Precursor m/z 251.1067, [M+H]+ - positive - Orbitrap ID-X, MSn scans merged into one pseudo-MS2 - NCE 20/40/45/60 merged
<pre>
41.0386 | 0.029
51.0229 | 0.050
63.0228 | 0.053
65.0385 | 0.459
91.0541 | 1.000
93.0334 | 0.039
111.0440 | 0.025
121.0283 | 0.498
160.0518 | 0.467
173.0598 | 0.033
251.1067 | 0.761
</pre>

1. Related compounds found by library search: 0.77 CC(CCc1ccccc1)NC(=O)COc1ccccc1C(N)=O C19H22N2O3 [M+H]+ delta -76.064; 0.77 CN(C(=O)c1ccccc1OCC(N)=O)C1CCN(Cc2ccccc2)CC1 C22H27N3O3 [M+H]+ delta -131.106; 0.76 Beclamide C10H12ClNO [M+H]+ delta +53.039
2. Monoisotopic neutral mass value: 250.0994
3. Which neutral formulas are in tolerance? C17H14O2 (+0.2 ppm), C8H16FN4O2P (-0.3 ppm), C7H12F2N6O2 (+1.8 ppm); 11 CHNOPSFCl formulas within 5 ppm
4. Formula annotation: C17H14O2
5. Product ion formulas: 173.0598 C11H9O2+, 160.0518 C10H8O2+, 91.0541 C7H7+
6. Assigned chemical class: Organoheterocyclic compounds / Benzopyrans
7. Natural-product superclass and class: Polyketides > Chromanes
8. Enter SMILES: O=c1cc(CCc2ccccc2)oc2ccccc12
9. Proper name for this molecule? 2-(2-Phenylethyl)chromone
10. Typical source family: Thymelaeaceae
